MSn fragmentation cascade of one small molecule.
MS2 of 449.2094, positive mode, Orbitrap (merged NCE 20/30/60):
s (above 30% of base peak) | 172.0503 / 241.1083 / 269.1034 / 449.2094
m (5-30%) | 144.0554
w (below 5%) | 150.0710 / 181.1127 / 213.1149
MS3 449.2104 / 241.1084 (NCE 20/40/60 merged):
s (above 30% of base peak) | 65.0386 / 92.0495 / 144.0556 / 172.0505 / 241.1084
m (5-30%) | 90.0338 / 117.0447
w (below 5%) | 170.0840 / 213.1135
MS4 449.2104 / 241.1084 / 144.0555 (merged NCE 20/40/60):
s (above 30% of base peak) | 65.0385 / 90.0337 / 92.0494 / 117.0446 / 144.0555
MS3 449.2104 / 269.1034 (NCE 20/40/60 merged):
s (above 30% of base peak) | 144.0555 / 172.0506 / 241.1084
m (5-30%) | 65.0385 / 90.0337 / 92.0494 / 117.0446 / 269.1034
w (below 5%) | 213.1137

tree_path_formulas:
C24H26FN6O2+, minus C11H13FN2O gives C13H13N4O+
C24H26FN6O2+, minus C10H13FN2 gives C14H13N4O2+
Q: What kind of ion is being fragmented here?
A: [M+H]+
Q: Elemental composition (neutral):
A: C24H25FN6O2
Q: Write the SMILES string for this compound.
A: CC(C)c1nnc2c(=O)n(CC(=O)N3CCN(c4ccc(F)cc4)CC3)c3ccccc3n12
